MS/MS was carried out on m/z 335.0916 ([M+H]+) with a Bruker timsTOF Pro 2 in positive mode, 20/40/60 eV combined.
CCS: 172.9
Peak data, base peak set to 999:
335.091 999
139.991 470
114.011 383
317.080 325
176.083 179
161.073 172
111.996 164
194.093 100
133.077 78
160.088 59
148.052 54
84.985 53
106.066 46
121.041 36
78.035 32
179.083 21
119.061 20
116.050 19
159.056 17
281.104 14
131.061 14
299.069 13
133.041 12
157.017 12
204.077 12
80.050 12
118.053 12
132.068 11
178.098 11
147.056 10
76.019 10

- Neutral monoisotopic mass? 334.0833
- Product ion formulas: 317.080 C15H14ClN4O2+; 176.083 C9H10N3O+; 139.991 C6H3ClNO+; 114.011 C5H5ClN+; 111.996 C5H3ClN+
- Deduce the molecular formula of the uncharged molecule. C15H15ClN4O3
- Functional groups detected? carboxylic acid, amide, pyridine, piperidine, pyrazole, aryl chloride
- What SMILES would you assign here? O=C(O)c1cn[nH]c1C1CCCCN1C(=O)c1ccncc1Cl
- Can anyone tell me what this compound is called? 5-[1-(3-chloropyridine-4-carbonyl)piperidin-2-yl]-1H-pyrazole-4-carboxylic acid
